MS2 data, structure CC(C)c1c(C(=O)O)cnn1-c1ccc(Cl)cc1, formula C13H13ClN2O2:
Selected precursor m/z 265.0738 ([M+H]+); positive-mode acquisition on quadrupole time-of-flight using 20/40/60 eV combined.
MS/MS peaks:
"111.000","12";"117.058","12";"125.016","11";"138.011","8";"142.055","4";"144.071","4";"152.026","4";"178.006","4";"179.037","12";"205.017","12";"223.027","7";"265.074","100"
